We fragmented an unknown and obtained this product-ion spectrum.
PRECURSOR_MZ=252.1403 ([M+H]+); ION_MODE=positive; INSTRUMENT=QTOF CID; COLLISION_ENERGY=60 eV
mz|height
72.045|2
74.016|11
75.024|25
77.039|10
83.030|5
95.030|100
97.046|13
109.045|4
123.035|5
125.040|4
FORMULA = C14H18FNO2
SMILES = O=C(CCOc1ccc(F)cc1)NC1CCCC1
